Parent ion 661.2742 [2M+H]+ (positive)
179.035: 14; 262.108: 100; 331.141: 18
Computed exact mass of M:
330.1328
What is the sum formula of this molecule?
C16H18N4O4
Can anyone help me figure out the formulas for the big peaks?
262.108 C14H16NO4+; 179.035 C9H7O4+
Write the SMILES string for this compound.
O=C(O)COc1ccc(C(=O)N2CCCC2Cn2cncn2)cc1
Instrument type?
Bruker timsTOF Pro 2
Which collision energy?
40 eV
CCS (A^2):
237.7
